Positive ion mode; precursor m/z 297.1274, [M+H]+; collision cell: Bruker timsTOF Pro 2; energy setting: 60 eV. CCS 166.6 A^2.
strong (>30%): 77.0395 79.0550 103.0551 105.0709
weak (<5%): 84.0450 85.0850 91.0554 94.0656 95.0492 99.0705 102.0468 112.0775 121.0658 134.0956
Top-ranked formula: C14H20N2O3S. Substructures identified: lactam; sulfonamide; benzene ring. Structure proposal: CCc1ccccc1S(=O)(=O)NC1CCNC(=O)CC1.
